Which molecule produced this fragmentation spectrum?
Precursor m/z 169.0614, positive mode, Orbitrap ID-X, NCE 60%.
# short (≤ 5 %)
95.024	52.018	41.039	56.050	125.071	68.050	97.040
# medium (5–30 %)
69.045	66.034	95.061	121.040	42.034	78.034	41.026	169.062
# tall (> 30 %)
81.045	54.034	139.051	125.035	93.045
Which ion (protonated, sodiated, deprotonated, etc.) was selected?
[M+H]+
Molecular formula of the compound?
C7H8N2O3
Which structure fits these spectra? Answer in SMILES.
O=C(O)c1cnc2n1CCOC2
